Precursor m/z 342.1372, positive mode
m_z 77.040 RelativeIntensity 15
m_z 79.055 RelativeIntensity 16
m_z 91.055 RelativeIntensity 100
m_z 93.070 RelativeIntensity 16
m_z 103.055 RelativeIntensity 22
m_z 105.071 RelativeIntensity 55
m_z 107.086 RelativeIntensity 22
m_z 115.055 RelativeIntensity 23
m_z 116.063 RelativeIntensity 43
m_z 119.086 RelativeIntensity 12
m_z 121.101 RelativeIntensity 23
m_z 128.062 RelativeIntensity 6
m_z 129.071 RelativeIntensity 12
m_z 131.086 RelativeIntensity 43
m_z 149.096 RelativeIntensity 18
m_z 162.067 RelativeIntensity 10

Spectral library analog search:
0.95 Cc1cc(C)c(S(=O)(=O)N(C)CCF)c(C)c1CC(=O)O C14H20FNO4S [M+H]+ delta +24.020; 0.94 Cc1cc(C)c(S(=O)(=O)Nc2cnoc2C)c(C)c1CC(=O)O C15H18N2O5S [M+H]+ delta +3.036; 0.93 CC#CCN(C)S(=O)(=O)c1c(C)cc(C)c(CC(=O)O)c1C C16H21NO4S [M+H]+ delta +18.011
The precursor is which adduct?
[M+H]+
Neutral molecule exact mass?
341.1297
Formulas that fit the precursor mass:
C11H22Cl2FN7 (+0.4 ppm), C16H23NO5S (+0.7 ppm), C9H21ClFN9S (-4.1 ppm), C14H20FN5O2S (-6.6 ppm), C14H17F6N3 (-8.0 ppm); 53 CHNOPSFCl formulas within 10 ppm
Q: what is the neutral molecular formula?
C16H23NO5S
Proposed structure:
Cc1cc(C)c(S(=O)(=O)N(C)C2CCOC2)c(C)c1CC(=O)O
Which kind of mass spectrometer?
Bruker timsTOF Pro 2
CE:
60 eV
CCS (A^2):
170.2
